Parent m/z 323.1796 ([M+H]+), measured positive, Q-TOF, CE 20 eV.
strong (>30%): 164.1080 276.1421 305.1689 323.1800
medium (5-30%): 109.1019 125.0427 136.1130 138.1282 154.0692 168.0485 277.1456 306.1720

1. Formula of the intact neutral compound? C17H26N2O2S
2. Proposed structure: CC(Cc1cccs1)NC(=O)C1(C2(O)CCNCC2)CCC1
